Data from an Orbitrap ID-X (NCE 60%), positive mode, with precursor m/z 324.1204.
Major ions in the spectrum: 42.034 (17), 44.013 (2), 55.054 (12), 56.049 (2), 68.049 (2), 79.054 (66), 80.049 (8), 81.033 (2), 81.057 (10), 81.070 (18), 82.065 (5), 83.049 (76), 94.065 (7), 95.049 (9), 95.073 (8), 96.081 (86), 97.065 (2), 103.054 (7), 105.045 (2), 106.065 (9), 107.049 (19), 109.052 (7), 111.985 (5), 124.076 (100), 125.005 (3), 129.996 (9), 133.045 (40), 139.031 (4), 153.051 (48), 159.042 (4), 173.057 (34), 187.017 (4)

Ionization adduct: [M+H-H2O]+. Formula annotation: C17H18F3NO3. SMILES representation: c1cc(C(F)(F)F)ccc1CCC(=O)NCC(C)(O)c1ccco1.
